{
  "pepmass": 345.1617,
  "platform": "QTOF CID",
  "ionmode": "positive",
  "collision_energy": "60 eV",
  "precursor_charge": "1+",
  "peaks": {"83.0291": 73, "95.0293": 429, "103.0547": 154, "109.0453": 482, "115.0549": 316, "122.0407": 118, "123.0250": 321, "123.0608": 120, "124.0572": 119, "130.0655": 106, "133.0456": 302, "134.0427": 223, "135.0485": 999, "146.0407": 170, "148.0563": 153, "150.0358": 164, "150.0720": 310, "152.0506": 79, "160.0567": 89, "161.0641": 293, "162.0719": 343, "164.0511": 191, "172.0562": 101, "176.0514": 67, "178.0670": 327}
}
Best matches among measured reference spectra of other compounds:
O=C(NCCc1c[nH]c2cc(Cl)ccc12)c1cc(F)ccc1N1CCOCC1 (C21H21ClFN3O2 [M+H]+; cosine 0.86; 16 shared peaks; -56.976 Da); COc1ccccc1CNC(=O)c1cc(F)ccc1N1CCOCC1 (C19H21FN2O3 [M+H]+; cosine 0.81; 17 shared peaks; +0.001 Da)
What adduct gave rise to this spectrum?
[M+H]+
What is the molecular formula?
C19H21FN2O3
Annotated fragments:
178.0670 C10H9FNO+, 162.0719 C10H9FN+, 150.0720 C9H9FN+, 135.0485 C8H6FN+, 133.0456 C9H6F+, 123.0250 C7H4FO+, 109.0453 C7H6F+, 95.0293 C6H4F+
functional_groups:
amide, aniline nitrogen, benzene ring, morpholine, aryl fluoride
Compound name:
5-fluoro-2-(morpholin-4-yl)-N-(2-phenoxyethyl)benzamide
Resolved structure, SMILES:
O=C(NCCOc1ccccc1)c1cc(F)ccc1N1CCOCC1
